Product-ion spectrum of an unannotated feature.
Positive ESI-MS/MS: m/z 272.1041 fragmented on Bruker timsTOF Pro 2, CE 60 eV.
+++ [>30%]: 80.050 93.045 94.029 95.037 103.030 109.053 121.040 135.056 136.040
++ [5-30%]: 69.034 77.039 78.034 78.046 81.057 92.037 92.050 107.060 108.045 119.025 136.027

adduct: [M+H]+
formula: C14H13N3O3
smiles: O=C(c1cc(C2CC2)on1)N1CCOc2ncccc21
name: 5-cyclopropyl-3-{1H,2H,3H-pyrido[2,3-b][1,4]oxazine-1-carbonyl}-1,2-oxazole
